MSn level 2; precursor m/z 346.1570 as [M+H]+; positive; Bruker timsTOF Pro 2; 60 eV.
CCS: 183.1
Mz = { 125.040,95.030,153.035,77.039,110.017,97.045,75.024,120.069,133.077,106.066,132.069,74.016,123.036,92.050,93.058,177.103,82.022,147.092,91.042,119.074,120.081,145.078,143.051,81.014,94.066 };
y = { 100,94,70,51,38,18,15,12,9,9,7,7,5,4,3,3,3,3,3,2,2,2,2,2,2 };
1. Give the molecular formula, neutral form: C18H20FN3O3
2. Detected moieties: amide; methoxy; aniline nitrogen; benzene ring; pyridine; morpholine; aryl fluoride
3. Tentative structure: COc1cc(C(=O)NCc2cccc(N3CCOCC3)n2)ccc1F
4. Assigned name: 4-fluoro-3-methoxy-N-{[6-(morpholin-4-yl)pyridin-2-yl]methyl}benzamide
